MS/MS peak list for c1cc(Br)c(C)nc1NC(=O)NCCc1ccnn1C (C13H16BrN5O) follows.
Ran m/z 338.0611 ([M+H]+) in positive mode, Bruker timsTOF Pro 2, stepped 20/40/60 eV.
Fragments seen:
**over 30%** 109.0763 / 126.1027 / 152.0822 / 169.9604 / 186.9869 / 212.9658
**5 to 30%** 142.9499 / 338.0610
Ion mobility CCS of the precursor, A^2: 165.3
